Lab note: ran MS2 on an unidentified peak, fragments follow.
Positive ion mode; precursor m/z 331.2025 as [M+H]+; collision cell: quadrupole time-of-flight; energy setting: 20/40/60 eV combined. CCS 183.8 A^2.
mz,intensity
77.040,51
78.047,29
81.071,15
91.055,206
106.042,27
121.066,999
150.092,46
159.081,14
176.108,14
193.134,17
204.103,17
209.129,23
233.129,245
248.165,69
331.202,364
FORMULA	C19H26N2O3
SMILES	C#CCNC(=O)CN(Cc1cccc(OC)c1)C1CCC(O)CC1
